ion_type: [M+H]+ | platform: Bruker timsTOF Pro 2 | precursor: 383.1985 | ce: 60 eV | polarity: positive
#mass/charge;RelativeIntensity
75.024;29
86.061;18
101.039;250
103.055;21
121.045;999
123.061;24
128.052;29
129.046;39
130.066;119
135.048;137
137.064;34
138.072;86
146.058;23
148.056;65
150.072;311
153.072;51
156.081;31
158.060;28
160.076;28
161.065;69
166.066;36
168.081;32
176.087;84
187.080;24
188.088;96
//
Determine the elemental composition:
C19H27FN2O5
Structure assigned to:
tert-butyl 3-{[2-(2-fluorophenyl)-2-methoxypropanamido]methyl}-3-hydroxyazetidine-1-carboxylate
Proposed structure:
COC(C)(C(=O)NCC1(O)CN(C(=O)OC(C)(C)C)C1)c1ccccc1F
